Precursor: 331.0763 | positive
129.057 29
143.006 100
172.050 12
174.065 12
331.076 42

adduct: [M+H]+
formula: C16H12ClFN4O
precursor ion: C16H13ClFN4O+
fragments: 174.065 C9H8N3O+, 172.050 C9H6N3O+, 143.006 C7H5ClF+
smiles: O=C(NCc1ccc(F)c(Cl)c1)c1ccc(-n2cccn2)nc1
instrument: Orbitrap ID-X
collision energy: NCE 20/45 merged
